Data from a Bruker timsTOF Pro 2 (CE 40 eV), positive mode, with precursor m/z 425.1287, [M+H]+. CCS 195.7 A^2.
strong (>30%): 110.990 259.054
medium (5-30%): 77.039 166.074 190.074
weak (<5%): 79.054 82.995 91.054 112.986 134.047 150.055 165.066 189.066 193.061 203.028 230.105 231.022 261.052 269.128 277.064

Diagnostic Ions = 77.039 = phenyl
Formula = C21H20N4O4S
Rdbe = 14
Smiles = C#CCCC1(CCC(=O)Nc2cc3c(cc2NC(=O)c2cccs2)OCCO3)N=N1
